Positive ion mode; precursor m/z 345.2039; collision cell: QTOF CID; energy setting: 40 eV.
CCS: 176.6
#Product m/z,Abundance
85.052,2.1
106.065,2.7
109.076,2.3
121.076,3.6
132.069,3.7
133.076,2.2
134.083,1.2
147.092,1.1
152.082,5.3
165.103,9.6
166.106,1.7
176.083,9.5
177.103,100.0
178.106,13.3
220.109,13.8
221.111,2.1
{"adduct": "[M+H]+", "neutral_mass": "344.1961", "candidate_formulas": "C19H27F3O2 (+0.9 ppm), C17H24N6O2 (+1.6 ppm), C9H29ClN10S (-5.7 ppm), C17H29FN2O2S (+9.4 ppm); 38 CHNOPSFCl formulas within 10 ppm", "formula": "C17H24N6O2", "fragments": "220.109 C11H14N3O2+; 177.103 C10H13N2O+; 165.103 C9H13N2O+", "smiles": "Cn1cc(CCNC(=O)NCc2ccc(N3CCOCC3)nc2)cn1", "name": "3-[2-(1-methyl-1H-pyrazol-4-yl)ethyl]-1-{[6-(morpholin-4-yl)pyridin-3-yl]methyl}urea"}
